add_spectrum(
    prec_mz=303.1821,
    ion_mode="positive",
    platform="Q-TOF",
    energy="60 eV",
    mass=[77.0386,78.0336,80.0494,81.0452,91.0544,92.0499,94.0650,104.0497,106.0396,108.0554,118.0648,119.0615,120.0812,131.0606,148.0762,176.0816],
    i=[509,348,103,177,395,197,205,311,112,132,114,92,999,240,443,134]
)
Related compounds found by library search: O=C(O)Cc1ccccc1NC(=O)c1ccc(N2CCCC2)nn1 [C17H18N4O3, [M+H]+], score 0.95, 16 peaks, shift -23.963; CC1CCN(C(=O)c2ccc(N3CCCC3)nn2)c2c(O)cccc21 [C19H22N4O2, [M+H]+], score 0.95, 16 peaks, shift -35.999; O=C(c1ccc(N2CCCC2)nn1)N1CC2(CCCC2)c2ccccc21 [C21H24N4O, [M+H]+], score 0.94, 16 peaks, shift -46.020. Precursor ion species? [M+H]+. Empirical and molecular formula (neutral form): C16H22N4O2. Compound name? 7-[6-(pyrrolidin-1-yl)pyridazine-3-carbonyl]-2-oxa-7-azaspiro[4.4]nonane. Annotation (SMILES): O=C(c1ccc(N2CCCC2)nn1)N1CCC2(CCOC2)C1.
